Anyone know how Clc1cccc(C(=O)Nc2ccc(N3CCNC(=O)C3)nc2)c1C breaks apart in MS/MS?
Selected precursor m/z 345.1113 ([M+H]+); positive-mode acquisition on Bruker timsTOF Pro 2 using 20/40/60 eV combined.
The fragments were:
peak_list = {288.090: 100, 317.117: 86, 345.112: 64, 153.011: 38, 125.016: 29, 135.080: 26}
